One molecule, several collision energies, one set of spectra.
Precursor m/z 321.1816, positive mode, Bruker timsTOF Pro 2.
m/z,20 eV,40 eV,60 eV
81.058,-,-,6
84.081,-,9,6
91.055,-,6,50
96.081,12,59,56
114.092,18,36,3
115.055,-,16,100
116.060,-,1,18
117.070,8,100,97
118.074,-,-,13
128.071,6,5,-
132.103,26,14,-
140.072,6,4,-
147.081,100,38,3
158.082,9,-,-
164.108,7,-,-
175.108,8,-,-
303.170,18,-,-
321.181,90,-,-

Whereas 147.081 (C10H11O+) is the most intense fragment under gentle conditions, 115.055 (C9H7+) prevails under harsh ones.
Q: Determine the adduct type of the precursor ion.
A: [M+H]+
Q: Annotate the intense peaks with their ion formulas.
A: 303.170 C17H23N2O3+; 147.081 C10H11O+; 132.103 C6H14NO2+; 117.070 C9H9+; 115.055 C9H7+; 114.092 C6H12NO+; 96.081 C6H10N+; 91.055 C7H7+
Q: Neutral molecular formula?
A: C17H24N2O4
Q: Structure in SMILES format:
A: O=C(NCc1cccc2c1CCOC2)N1CCC(O)C(CO)C1
Q: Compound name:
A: N-[(3,4-dihydro-1H-2-benzopyran-5-yl)methyl]-4-hydroxy-3-(hydroxymethyl)piperidine-1-carboxamide
